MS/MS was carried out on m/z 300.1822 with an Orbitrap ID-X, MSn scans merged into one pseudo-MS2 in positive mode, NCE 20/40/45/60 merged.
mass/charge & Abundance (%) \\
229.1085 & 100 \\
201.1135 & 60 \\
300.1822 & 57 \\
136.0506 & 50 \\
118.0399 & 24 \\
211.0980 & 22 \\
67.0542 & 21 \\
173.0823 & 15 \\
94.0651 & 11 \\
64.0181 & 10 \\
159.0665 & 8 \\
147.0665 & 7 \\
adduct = [M+H]+
neutral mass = 299.1746
formula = C16H21N5O
smiles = O=C(NCC1CC1)C1CCCN(c2ncnc3[nH]ccc23)C1
